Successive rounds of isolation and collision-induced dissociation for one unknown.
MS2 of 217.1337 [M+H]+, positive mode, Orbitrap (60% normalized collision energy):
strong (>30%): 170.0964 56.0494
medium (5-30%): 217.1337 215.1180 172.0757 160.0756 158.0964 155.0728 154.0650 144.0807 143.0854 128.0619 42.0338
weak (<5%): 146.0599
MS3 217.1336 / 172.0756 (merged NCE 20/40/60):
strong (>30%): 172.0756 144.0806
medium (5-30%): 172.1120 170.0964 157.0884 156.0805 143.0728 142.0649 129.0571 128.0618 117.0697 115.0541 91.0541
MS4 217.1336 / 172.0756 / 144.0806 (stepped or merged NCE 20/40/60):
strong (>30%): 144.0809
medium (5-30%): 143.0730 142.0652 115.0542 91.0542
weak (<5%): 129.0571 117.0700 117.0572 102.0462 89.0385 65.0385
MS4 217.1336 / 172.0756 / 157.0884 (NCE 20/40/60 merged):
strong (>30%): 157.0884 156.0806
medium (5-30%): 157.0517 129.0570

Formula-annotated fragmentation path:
C13H17N2O+, minus C2H7N gives C11H10NO+, minus CO gives C10H10N+
From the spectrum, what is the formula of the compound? C13H16N2O
SMILES: Cc1ccc2c(c1)C1(CCNCC1)C(=O)N2
